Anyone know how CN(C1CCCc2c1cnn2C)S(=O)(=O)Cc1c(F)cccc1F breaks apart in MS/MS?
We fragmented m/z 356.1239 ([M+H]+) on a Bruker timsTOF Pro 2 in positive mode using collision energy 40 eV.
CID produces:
[107.063]=11
[108.068]=24
[109.076]=23
[122.074]=30
[127.036]=42
[133.077]=22
[135.092]=75
[136.089]=63
[137.095]=63
[137.109]=9
[147.092]=11
[148.100]=15
[149.107]=15
[150.103]=100
[164.119]=24
[235.105]=9
CCS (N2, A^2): 176.7
